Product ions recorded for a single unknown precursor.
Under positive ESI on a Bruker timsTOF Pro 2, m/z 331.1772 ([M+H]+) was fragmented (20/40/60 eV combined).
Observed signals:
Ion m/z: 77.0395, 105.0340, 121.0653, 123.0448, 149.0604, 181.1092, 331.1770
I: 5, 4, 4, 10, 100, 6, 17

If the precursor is [M+H]+, then M = 331.1772 - 1.0073 = 330.1699 Da.
10 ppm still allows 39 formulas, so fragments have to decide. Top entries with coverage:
C10H22N10OS +0.1 ppm, 100%
C14H23FN4O4 -1.2 ppm, 100%
C17H22N4O3 +2.2 ppm, 100%
Fragment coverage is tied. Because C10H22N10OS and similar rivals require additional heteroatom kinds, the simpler C17H22N4O3 is chosen (+2.2 ppm; RDBE 9).
Formulas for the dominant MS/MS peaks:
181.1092 C8H13N4O+, loss of C9H10O2
149.0604 C9H9O2+, loss of C8H14N4O
123.0448 C7H7O2+, loss of C10H16N4O
121.0653 C8H9O+, loss of C9H14N4O2
77.0395 C6H5+, loss of C11H18N4O3; phenyl
Candidate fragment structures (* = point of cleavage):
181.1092 *N1CC(OC)CC1c1nc(C)n[nH]1
149.0604 *Cc1ccc2c(c1)OCCO2
So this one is 5-[(2S,4R)-1-[(2,3-dihydro-1,4-benzodioxin-6-yl)methyl]-4-methoxypyrrolidin-2-yl]-3-methyl-1H-1,2,4-triazole, C17H22N4O3, with SMILES COC1CC(c2nc(C)n[nH]2)N(Cc2ccc3c(c2)OCCO3)C1.
